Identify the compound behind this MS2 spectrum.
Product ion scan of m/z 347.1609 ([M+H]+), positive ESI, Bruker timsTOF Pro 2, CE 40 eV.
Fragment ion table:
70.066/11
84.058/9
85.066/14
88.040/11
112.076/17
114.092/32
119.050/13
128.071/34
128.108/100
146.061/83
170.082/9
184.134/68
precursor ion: C18H23N2O5+
formula: C18H22N2O5
rdbe: 9
smiles: CC(Oc1ccccc1C#N)C(=O)N(CCC(=O)O)CC1CCCO1
